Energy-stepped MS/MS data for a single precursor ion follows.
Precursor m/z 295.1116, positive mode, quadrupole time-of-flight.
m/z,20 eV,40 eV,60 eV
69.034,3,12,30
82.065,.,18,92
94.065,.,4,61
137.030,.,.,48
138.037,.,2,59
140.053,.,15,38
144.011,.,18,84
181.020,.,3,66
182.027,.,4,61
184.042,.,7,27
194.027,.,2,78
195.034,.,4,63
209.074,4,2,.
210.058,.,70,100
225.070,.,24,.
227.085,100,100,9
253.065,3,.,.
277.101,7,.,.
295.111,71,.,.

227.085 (C10H15N2O2S+) is most intense at low collision energy but is overtaken by 210.058 (C10H12NO2S+) at high collision energy.
1. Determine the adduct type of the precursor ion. [M+H]+
2. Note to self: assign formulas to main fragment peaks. 227.085 C10H15N2O2S+; 225.070 C10H13N2O2S+; 210.058 C10H12NO2S+; 195.034 C9H9NO2S+; 194.027 C9H8NO2S+; 184.042 C8H10NO2S+; 182.027 C8H8NO2S+; 181.020 C8H7NO2S+
3. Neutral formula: C14H18N2O3S
4. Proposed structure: Cc1nc(C2CCN(C(=O)C3CC3)CC2)sc1C(=O)O
